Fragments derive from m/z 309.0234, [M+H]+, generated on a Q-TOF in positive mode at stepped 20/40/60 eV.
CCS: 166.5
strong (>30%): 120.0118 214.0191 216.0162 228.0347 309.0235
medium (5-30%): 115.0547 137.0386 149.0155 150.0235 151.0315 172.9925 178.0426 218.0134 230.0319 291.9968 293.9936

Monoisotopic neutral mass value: 308.0153
Give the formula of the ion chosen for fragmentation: C11H15Cl2N2O2S+
For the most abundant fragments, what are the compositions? 291.9968 C11H12Cl2NO2S+, 228.0347 C11H12Cl2N+, 214.0191 C10H10Cl2N+, 178.0426 C10H9ClN+, 150.0235 C9H7Cl+, 149.0155 C9H6Cl+, 120.0118 C3H6NO2S+, 115.0547 C9H7+
Fragment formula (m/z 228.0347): C11H12Cl2N+
Which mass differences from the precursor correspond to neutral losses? H3N (ammonia) to 291.9968
Deduce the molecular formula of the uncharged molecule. C11H14Cl2N2O2S
Degrees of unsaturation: 5
Which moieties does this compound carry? tertiary amine, sulfonamide, benzene ring, aryl chloride
Q: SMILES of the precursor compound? C(CN1CCc2cc(Cl)cc(Cl)c2C1)S(N)(=O)=O
